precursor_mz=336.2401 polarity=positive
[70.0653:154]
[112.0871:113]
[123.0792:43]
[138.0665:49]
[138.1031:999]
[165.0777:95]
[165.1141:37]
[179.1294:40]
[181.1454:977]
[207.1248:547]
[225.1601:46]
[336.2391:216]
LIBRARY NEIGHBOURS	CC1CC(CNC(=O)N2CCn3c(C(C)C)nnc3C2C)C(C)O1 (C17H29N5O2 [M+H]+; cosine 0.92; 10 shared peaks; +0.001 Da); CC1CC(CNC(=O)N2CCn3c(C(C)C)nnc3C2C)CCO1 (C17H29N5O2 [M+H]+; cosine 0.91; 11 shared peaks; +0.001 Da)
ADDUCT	[M+H]+
CANDIDATE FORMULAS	C17H29N5O2 (+2.1 ppm), C15H34N3O3P (-2.8 ppm), C22H29N3 (-9.9 ppm); 11 CHNOPSFCl formulas within 10 ppm
FORMULA	C17H29N5O2
SMILES	CC(C)c1nnc2n1CCN(C(=O)NCC1CC(C)(C)CO1)C2C
INSTRUMENT	Bruker timsTOF Pro 2
COLLISION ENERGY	40 eV
CCS	185.0
